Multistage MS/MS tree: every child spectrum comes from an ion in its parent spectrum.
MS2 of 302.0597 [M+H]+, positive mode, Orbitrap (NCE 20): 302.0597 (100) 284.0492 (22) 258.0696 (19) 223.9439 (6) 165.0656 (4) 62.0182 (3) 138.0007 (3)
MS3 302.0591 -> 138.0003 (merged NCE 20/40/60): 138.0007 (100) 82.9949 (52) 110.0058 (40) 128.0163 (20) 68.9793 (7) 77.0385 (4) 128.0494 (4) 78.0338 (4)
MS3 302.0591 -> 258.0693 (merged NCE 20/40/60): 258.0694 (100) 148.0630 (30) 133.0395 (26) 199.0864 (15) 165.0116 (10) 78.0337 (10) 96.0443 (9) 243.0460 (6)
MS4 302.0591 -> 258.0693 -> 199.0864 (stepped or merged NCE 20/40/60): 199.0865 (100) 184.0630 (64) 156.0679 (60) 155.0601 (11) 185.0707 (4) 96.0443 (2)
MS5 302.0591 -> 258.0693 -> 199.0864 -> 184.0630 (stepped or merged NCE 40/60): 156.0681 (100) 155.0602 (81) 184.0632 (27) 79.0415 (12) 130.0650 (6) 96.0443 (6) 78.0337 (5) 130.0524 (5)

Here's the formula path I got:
C14H12N3O3S+ -(C8H8N2O2)-> C6H4NOS+
C14H12N3O3S+ -(CO2)-> C13H12N3OS+ -(CHNS)-> C12H11N2O+ -(CH3)-> C11H8N2O+
Molecular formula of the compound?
C14H11N3O3S
Output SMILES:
COc1ccc2nc(Sc3ncccc3C(=O)O)[nH]c2c1
Name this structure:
2-[(6-methoxy-1H-1,3-benzodiazol-2-yl)sulfanyl]pyridine-3-carboxylic acid
